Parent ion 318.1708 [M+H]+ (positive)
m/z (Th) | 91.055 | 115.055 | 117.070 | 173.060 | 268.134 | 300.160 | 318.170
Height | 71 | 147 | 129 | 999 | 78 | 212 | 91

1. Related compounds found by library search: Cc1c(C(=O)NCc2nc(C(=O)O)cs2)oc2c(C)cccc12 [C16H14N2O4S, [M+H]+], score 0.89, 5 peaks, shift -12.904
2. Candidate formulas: C11H23N7O2S (+0.4 ppm), C18H23NO4 (+2.6 ppm), C13H24ClN5O2 (+5.3 ppm); 25 CHNOPSFCl formulas within 10 ppm
3. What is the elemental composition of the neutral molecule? C18H23NO4
4. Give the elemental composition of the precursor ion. C18H24NO4+
5. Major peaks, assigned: 300.160 C18H22NO3+, 173.060 C11H9O2+, 115.055 C9H7+
6. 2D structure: COCC1(O)CCN(C(=O)c2oc3c(C)cccc3c2C)CC1
7. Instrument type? Bruker timsTOF Pro 2
8. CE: 20/40/60 eV combined
9. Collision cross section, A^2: 176.9
